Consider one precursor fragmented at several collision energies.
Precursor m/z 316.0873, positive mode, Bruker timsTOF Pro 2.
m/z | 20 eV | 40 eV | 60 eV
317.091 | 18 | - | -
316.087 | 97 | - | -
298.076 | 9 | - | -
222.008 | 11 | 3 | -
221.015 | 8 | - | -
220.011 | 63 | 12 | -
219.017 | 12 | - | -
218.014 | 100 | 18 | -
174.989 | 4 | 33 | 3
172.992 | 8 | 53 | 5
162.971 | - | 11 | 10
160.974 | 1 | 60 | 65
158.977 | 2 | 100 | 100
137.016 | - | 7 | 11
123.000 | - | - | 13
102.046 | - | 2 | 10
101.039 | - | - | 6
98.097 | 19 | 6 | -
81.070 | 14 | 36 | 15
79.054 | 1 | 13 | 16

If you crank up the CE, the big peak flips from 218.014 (C9H10Cl2NO+) to 158.977 (C7H5Cl2+).
ADDUCT: [M+H]+
FRAGMENTS: 218.014 C9H10Cl2NO+; 172.992 C8H7Cl2+; 158.977 C7H5Cl2+; 137.016 C8H6Cl+; 123.000 C7H4Cl+; 102.046 C8H6+; 98.097 C6H12N+; 81.070 C6H9+
FORMULA: C15H19Cl2NO2
SMILES: O=C(CCc1ccc(Cl)cc1Cl)NC1CCC(O)CC1
